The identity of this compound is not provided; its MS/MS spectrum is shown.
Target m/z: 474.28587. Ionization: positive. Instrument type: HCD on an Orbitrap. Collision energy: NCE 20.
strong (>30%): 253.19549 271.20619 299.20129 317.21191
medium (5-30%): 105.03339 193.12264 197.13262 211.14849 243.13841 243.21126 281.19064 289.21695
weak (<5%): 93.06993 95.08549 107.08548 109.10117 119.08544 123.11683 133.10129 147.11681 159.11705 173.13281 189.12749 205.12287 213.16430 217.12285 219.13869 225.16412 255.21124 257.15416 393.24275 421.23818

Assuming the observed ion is [M+NH4]+, M is 474.28587 - 18.0338 = 456.2520 Da.
Considering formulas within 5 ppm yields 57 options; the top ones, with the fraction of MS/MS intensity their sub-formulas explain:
C28H32N4O2 -1.1 ppm, 85%
C27H36O6 +1.9 ppm, 99%
C15H31F3N10O3 -2.7 ppm, 90%
Fragment-based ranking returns C27H36O6; error = +1.9 ppm, RDBE = 10.
Product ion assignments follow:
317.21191 C20H29O3+, loss of C7H11NO3
299.20129 C20H27O2+, loss of C7H13NO4
289.21695 C19H29O2+, loss of C8H11NO4
271.20619 C19H27O+, loss of C8H13NO5
253.19549 C19H25+, loss of C8H15NO6
243.21126 C18H27+, loss of C9H13NO6
243.13841 C16H19O2+, loss of C11H21NO4
193.12264 C12H17O2+, loss of C15H23NO4
105.03339 C7H5O+, loss of C20H35NO5; benzoyl
Everything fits C=C1C(O)C(OC(=O)c2ccccc2)C2C(C)(C(=O)O)CCCC2(C)C1CCC(C)=CCO, a C27H36O6 molecule.
Biosynthetic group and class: Terpenoids > Diterpenoids > Labdane diterpenoids
Which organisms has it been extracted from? Scoparia dulcis
